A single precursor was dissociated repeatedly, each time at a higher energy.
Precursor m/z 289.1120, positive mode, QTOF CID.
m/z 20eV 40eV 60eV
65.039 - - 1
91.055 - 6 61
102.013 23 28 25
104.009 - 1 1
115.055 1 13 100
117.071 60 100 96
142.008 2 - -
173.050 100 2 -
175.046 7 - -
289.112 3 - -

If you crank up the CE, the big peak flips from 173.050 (C5H9N4OS+) to 115.055 (C9H7+).
adduct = [M+H]+
fragments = 173.050 C5H9N4OS+, 117.071 C9H9+, 115.055 C9H7+, 102.013 C2H4N3S+, 91.055 C7H7+
formula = C14H16N4OS
smiles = CN(CC(=O)Nc1nncs1)C1CCc2ccccc21
